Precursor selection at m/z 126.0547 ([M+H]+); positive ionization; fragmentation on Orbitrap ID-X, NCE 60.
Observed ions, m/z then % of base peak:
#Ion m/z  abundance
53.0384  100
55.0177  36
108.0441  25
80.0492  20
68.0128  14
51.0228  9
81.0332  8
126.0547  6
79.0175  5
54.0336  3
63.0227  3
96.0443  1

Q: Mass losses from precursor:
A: H2O (water) to 108.0441
Q: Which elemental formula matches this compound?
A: C6H7NO2
Q: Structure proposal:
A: OCc1ccc(O)cn1
Q: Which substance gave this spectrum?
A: 6-(hydroxymethyl)pyridin-3-ol
